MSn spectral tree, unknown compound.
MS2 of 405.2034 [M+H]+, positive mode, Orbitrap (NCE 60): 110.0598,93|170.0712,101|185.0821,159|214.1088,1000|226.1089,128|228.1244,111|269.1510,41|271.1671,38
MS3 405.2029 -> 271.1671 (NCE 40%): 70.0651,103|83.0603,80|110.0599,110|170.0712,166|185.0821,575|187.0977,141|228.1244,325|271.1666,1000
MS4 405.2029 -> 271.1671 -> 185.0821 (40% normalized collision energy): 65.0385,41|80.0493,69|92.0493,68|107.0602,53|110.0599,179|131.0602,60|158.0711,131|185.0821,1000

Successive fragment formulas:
C22H25N6O2+ -(C8H6O2)-> C14H19N6+ -(C4H10N2)-> C10H9N4+
Anyone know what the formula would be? C22H24N6O2. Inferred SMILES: Cc1ccnc(Nc2ccc(N3CCN(C(=O)COc4ccccc4)CC3)nn2)c1.
